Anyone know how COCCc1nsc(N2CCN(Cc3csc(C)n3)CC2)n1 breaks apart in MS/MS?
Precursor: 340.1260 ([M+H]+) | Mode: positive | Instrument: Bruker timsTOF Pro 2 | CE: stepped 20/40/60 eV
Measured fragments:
| m/z | I |
| --- | --- |
| 70.996 | 21 |
| 112.022 | 78 |
| 143.994 | 4 |
| 227.096 | 4 |
| 308.100 | 6 |
| 340.127 | 100 |
